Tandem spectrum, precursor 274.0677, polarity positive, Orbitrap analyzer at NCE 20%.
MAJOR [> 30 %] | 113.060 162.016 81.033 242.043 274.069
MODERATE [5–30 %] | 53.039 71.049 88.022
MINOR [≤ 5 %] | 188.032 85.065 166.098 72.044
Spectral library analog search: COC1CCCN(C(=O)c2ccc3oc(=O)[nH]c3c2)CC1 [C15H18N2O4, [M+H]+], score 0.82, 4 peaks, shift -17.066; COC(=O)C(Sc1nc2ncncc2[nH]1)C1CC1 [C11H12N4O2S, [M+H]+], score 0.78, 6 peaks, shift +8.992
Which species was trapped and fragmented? [M+H]+
So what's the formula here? C10H15N3O2S2
Q: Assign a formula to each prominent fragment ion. 242.043 C9H12N3OS2+, 162.016 C4H8N3S2+, 113.060 C6H9O2+, 81.033 C5H5O+, 53.039 C4H5+
Neutral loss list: CH4O (methanol) to 242.043
Structural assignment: COC(=O)C(Sc1nnc(N(C)C)s1)C1CC1
